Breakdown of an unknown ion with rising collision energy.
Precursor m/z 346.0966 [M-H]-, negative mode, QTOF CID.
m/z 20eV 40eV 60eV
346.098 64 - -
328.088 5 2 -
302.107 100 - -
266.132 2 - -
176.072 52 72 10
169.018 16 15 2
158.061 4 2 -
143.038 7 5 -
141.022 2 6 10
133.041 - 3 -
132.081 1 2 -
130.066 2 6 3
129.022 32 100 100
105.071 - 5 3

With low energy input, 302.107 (C16H17ClN3O-) is the prominent product ion; with high energy input, 129.022 (C5H6ClN2-) is.
Question: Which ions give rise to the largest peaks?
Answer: 302.107 C16H17ClN3O-; 176.072 C10H10NO2-; 169.018 C7H6ClN2O-; 141.022 C6H6ClN2-; 129.022 C5H6ClN2-
Question: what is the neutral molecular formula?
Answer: C17H18ClN3O3
Question: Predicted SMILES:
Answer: Cc1nn(CC(=O)N2Cc3ccccc3CC2C(=O)O)c(C)c1Cl
Question: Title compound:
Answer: 2-[2-(4-chloro-3,5-dimethyl-1H-pyrazol-1-yl)acetyl]-1,2,3,4-tetrahydroisoquinoline-3-carboxylic acid
